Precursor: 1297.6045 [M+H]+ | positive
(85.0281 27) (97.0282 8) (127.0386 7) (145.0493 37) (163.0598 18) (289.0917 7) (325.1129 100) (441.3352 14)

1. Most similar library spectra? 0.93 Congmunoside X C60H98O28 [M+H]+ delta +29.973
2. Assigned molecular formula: C60H96O30
3. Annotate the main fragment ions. 325.1129 C12H21O10+; 163.0598 C6H11O5+; 145.0493 C6H9O4+; 97.0282 C5H5O2+; 85.0281 C4H5O2+
4. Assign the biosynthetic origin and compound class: Terpenoids > Triterpenoids
5. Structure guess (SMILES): CC12CCC3C(C)(CCC(O)C3(C)C(=O)OC3OC(CO)C(O)C(O)C3O)C1CC=C1C3CC(C)(C)CCC3(C(=O)OC3OC(COC4OC(CO)C(O)C(O)C4OC4OC(CO)C(O)C(O)C4O)C(O)C(OC4OC(CO)C(O)C(O)C4O)C3O)CCC12C
6. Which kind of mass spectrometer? Orbitrap ID-X
7. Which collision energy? stepped or merged NCE 15/20/60
